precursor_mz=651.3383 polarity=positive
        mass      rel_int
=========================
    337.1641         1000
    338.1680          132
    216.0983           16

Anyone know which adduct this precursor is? [2M+Na]+. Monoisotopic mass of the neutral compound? 314.1743. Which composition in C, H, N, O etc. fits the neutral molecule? C17H22N4O2. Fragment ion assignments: 337.1641 C17H22N4NaO2+. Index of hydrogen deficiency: 9. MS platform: Bruker timsTOF Pro 2. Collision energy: 40 eV. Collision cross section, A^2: 273.6.
